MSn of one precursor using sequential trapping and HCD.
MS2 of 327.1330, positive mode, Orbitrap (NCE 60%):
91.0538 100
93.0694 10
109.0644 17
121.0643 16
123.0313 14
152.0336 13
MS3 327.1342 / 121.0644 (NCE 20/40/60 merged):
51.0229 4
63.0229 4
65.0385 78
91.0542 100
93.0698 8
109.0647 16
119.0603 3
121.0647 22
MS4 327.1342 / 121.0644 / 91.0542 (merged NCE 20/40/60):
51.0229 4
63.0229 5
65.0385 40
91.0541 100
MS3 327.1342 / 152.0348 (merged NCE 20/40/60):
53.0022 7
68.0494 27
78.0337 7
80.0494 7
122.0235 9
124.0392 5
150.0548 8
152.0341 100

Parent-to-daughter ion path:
C18H19N2O4+, minus C10H10N2O3 gives C8H9O+, minus CH2O gives C7H7+
C18H19N2O4+, minus C11H13NO gives C7H6NO3+
Question: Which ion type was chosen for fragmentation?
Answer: [M+H]+
Question: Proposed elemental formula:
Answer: C18H18N2O4
Question: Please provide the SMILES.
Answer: COc1ccccc1CN(C(=O)c1cncc(C(=O)O)c1)C1CC1
